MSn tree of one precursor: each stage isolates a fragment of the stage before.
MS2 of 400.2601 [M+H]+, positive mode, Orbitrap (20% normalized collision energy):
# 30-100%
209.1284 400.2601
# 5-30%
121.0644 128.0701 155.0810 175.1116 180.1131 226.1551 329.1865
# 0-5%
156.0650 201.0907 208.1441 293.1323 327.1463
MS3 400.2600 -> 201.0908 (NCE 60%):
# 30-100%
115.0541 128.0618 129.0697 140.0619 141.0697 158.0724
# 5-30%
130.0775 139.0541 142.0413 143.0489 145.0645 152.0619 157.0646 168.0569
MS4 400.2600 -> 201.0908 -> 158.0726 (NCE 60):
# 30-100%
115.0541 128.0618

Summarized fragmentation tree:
C23H34N3O3+ -(C10H21N3O)-> C13H13O2+ -(C2H3O)-> C11H10O+
Formula	C23H33N3O3
Smiles	COc1cccc(CC(NC(=O)C2CCCN(C(=O)N3CCCC3)C2)C2CC2)c1
